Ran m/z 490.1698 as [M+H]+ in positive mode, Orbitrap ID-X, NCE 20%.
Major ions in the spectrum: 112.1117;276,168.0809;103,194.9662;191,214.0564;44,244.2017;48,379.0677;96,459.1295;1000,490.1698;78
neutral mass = 489.1642
precursor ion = C28H29ClN3OS+
fragments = 459.1295 C27H24ClN2OS+; 194.9662 C9H4ClOS+; 112.1117 C7H14N+
neutral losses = CH5N (methylamine) to 459.1295
formula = C28H28ClN3OS
rdbe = 16
class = Pyridines and derivatives / Phenylpyridines
groups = amide, secondary amine, benzene ring, pyridine, thiophene, aryl chloride
smiles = CNC1CCC(N(Cc2cccc(-c3ccncc3)c2)C(=O)c2sc3ccccc3c2Cl)CC1
